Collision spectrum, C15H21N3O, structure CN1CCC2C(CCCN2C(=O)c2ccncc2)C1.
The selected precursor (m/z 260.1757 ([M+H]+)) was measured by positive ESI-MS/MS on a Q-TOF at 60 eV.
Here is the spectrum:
[110.0970,7]
[108.0812,3]
[106.0293,86]
[96.0812,16]
[95.0871,3]
[95.0739,4]
[94.0660,9]
[91.0549,4]
[82.0657,16]
[80.0508,11]
[78.0344,100]
[77.0394,8]
CCS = 159.1
